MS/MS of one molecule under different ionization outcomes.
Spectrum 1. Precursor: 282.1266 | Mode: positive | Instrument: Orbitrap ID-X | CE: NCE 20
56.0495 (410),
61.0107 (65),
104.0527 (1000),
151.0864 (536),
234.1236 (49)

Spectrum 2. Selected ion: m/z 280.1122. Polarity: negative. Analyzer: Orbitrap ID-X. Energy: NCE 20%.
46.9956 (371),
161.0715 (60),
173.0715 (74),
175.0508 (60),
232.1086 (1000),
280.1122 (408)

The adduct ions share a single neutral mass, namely 281.1193 from 282.1266 as [M+H]+; 281.1195 from 280.1122 as [M-H]-.
{"formula": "C13H19N3O2S", "fragments": "from the [M+H]+ precursor, 234.1236 C12H16N3O2+; 151.0864 C8H11N2O+; 104.0527 C4H10NS+; 61.0107 C2H5S+; 56.0495 C3H6N+", "smiles": "CNC(=O)c1cccc(NC(=O)C(N)CCSC)c1"}
